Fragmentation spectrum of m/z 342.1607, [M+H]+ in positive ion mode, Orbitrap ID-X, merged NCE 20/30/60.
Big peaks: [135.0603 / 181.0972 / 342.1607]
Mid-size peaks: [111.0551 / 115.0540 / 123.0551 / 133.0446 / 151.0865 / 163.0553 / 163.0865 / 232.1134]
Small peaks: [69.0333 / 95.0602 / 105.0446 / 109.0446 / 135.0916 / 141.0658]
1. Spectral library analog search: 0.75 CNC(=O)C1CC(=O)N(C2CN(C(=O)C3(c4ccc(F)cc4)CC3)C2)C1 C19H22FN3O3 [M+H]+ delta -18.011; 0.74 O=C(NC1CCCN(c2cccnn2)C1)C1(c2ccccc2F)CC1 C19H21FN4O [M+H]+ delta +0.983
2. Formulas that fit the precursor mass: C9H18F3N9O2 (-0.4 ppm), C19H20FN3O2 (-1.6 ppm), C13H28ClN3O3S (-1.7 ppm), C22H19N3O (+1.8 ppm); 25 CHNOPSFCl formulas within 5 ppm
3. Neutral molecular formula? C19H20FN3O2
4. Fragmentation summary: 232.1134 C14H15FNO+, 163.0865 C9H11N2O+, 163.0553 C10H8FO+, 135.0603 C9H8F+, 115.0540 C9H7+
5. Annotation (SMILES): Cc1ccc(=O)n(CC2CN(C(=O)C3(c4ccc(F)cc4)CC3)C2)n1
